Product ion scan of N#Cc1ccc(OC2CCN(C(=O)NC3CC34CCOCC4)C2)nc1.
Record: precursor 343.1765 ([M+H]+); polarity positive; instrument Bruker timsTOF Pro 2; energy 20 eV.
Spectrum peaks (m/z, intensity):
**abundant [over 30%]** 216.077 [C11H10N3O2+]
**less abundant [5 to 30%]** 154.087 [C8H12NO2+]; 233.104 [C11H13N4O2+]; 343.177 [C18H23N4O3+]
**low abundance [up to 5%]** 70.065 [C4H8N+]; 111.080 [C7H11O+]; 190.098 [C10H12N3O+]; 223.144 [C12H19N2O2+]; 245.103 [C12H13N4O2+]
